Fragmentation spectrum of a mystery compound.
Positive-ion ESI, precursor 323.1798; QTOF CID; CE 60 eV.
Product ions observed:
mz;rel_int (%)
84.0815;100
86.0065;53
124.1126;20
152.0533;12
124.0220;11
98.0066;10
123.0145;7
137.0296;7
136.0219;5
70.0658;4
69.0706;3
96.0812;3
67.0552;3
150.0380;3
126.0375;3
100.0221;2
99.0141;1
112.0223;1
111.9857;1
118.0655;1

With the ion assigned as [M+H]+, the free molecule has mass 323.1798 - 1.0073 = 322.1725.
Of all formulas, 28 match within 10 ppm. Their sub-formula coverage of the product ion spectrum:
C17H26N2O2S +3.2 ppm, 100%
C10H23FN8OS +8.0 ppm, 96%
C12H24F2N6S -8.1 ppm, 96%
The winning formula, C17H26N2O2S, shows a +3.2 ppm deviation and RDBE 6.
Annotated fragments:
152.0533 C8H10NS+, loss of C9H17NO2
124.1126 C8H14N+, loss of C9H13NO2S
124.0220 C6H6NS+, loss of C11H21NO2
123.0145 C6H5NS+, loss of C11H22NO2
98.0066 C4H4NS+, loss of C13H23NO2
86.0065 C3H4NS+, loss of C14H23NO2
84.0815 C5H10N+, loss of C12H17NO2S; tetrahydropyridinium (piperidine type)
Give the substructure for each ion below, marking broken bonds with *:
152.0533 *CCCCC(*)c1nccs1
124.0220 *CCC(*)c1nccs1
123.0145 *CCC(*)c1nccs1
98.0066 *C(*)c1nccs1
Assigned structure CCC(OC1CCCC1)C(=O)N1CCCCC1c1nccs1; molecular formula C17H26N2O2S.
